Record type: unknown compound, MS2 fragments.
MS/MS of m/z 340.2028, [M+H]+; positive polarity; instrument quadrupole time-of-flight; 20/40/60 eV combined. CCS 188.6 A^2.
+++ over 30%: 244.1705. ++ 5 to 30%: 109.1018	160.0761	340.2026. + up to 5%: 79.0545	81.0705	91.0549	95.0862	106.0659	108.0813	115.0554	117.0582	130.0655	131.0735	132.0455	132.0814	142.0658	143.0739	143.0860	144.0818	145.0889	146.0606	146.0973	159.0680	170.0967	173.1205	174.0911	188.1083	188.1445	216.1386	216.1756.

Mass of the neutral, [M+H]+ basis: 340.2028 - 1.0073 = 339.1955 Da
The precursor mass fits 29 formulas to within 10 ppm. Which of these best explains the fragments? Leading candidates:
C20H25N3O2 +2.5 ppm, 100%
C13H22FN9O +7.0 ppm, 100%
C17H29N3O2S -7.4 ppm, 99%
Fragment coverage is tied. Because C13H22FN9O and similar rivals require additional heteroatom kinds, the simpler C20H25N3O2 is chosen (+2.5 ppm; RDBE 10).
With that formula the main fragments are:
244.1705 C16H22NO+, loss of C4H4N2O
188.1083 C12H14NO+, loss of C8H12N2O
109.1018 C8H13+, loss of C12H13N3O2
108.0813 C7H10N+, loss of C13H16N2O2
81.0705 C6H9+, loss of C14H17N3O2
Fragment-to-structure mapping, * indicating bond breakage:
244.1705 *Cc1cccc(NC(=O)C2(CC(C)C)CCC2)c1
109.1018 *C1(CC(C)C)CCC1
108.0813 *Cc1cccc(N*)c1
The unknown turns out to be 1-(2-methylpropyl)-N-{3-[(2-oxo-1,2-dihydropyrimidin-1-yl)methyl]phenyl}cyclobutane-1-carboxamide; its formula is C20H25N3O2 and its SMILES is CC(C)CC1(C(=O)Nc2cccc(Cn3cccnc3=O)c2)CCC1.
